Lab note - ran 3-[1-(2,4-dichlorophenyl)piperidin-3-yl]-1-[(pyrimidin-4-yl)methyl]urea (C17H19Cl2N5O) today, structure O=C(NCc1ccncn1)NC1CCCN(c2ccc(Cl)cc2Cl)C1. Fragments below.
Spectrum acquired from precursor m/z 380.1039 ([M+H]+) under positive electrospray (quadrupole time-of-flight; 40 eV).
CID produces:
81.0447 6
84.0809 4
108.0575 7
110.0716 44
136.0507 33
164.0292 7
171.9726 3
173.9852 4
173.9893 9
193.0667 11
200.0028 25
226.0144 5
228.0347 100
271.0410 17
